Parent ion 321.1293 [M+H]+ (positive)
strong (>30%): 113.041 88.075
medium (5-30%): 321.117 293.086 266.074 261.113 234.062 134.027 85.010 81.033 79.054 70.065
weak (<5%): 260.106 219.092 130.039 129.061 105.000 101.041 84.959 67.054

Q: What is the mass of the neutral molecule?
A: 320.1228
Q: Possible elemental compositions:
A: C12H20N2O8 (+0.2 ppm), C14H17FN6S (+0.2 ppm), C13H24N2O3S2 (-2.5 ppm), C13H18F6O2 (+2.9 ppm); 26 CHNOPSFCl formulas within 5 ppm
Q: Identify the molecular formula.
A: C13H24N2O3S2
Q: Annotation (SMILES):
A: O=S(=O)(NCC1(N2CCOCC2)CCSCC1)C1CC1
Q: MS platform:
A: Orbitrap ID-X
Q: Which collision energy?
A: NCE 45
